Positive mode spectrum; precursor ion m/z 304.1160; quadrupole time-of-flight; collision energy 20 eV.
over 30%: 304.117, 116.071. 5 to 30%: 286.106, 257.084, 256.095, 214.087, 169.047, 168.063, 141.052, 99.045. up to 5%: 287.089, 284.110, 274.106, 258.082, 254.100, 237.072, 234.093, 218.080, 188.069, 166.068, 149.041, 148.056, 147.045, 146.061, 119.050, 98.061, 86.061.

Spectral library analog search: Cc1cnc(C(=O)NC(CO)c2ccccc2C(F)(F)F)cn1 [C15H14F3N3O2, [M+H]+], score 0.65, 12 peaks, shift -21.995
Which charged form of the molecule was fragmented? [M+H]+
Formula: C14H16F3NO3
Product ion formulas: 286.106 C14H15F3NO2+; 256.095 C13H13F3NO+; 188.069 C9H9F3N+; 116.071 C5H10NO2+; 99.045 C5H7O2+
Structure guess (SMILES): CC1(C(=O)NC(CO)c2ccccc2C(F)(F)F)COC1
